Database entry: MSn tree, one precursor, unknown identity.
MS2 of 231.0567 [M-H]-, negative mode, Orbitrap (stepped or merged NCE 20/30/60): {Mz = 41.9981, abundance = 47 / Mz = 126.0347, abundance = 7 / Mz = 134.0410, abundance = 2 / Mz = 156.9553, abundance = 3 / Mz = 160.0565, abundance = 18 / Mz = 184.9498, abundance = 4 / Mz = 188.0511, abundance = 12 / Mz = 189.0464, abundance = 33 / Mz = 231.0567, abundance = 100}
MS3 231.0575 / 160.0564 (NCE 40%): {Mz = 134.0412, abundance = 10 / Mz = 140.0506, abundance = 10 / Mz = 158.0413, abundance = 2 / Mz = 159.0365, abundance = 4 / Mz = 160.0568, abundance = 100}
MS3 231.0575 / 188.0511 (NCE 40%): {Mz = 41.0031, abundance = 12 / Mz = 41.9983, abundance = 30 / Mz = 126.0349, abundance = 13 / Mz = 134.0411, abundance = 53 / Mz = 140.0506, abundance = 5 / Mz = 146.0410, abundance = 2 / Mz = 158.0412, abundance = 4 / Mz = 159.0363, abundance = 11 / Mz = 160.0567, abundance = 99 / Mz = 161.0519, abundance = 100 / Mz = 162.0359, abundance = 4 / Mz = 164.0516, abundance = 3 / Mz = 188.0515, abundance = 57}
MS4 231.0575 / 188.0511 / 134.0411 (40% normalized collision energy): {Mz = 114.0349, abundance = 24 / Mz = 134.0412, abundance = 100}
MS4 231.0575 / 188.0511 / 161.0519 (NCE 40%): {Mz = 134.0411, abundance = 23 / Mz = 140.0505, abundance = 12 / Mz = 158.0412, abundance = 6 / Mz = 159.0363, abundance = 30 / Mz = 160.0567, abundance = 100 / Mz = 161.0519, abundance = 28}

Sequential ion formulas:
C12H8FN2O2-, minus C2HNO2 gives C10H7FN-
C12H8FN2O2-, minus CHNO gives C11H7FNO-, minus C3H2O gives C8H5FN-
{"formula": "C12H9FN2O2", "class": "Organoheterocyclic compounds > Indoles and derivatives > Indoles", "smiles": "O=C1CC(c2c[nH]c3ccc(F)cc23)C(=O)N1"}
